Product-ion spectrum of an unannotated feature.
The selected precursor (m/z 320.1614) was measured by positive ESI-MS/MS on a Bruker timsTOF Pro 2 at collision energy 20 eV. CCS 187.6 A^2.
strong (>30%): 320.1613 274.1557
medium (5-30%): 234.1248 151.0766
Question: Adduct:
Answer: [M+H]+
Question: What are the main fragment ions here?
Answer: 274.1557 C15H20N3O2+; 234.1248 C12H16N3O2+; 151.0766 C9H11O2+
Question: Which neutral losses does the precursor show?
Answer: CH2O2 (formic acid (or H2O + CO)) to 274.1557
Question: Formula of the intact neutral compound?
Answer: C16H21N3O4
Question: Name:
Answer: 2-methyl-2-{4-[2-methyl-5-(propan-2-yl)furan-3-amido]-1H-pyrazol-1-yl}propanoic acid
Question: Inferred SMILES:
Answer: c1(C)oc(C(C)C)cc1C(=O)Nc1cnn(C(C)(C)C(=O)O)c1
